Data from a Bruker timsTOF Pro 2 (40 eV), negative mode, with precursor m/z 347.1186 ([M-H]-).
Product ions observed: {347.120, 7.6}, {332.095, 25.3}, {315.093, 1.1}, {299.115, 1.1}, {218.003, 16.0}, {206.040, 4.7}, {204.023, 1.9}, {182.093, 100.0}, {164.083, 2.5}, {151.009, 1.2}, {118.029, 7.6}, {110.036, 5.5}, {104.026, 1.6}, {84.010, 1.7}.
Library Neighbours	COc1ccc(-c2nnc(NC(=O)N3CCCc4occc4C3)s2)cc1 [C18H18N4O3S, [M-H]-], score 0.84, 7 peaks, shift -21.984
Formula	C16H20N4O3S
Precursor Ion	C16H19N4O3S-
Fragments	332.095 C15H16N4O3S-; 218.003 C9H4N3O2S-; 206.040 C9H8N3OS-
Groups	alcohol, methoxy, urea, benzene ring, pyrrolidine
Smiles	s1c(NC(=O)N2CC(O)C(C)(C)C2)nnc1-c1ccc(OC)cc1
Name	4-hydroxy-N-[5-(4-methoxyphenyl)-1,3,4-thiadiazol-2-yl]-3,3-dimethylpyrrolidine-1-carboxamide
